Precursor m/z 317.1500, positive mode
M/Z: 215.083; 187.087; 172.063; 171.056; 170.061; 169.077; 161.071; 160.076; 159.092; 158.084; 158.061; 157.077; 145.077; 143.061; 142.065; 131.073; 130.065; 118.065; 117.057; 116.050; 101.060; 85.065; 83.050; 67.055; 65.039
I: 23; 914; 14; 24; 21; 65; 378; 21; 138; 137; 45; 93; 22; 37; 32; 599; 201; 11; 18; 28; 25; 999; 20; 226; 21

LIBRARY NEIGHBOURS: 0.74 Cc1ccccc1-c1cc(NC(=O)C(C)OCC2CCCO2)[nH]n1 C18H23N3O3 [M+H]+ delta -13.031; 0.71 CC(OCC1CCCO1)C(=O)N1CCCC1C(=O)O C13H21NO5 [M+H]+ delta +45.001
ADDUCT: [M+H]+
NEUTRAL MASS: 316.1423
FORMULA: C17H20N2O4
FRAGMENTS: 187.087 C11H11N2O+; 131.073 C9H9N+; 85.065 C5H9O+
SMILES: CC(OCC1CCCO1)C(=O)Nc1ccccc1-c1ncco1
NAME: N-[2-(1,3-oxazol-2-yl)phenyl]-2-[(oxolan-2-yl)methoxy]propanamide
INSTRUMENT: Bruker timsTOF Pro 2
COLLISION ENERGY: 40 eV
CCS: 171.4
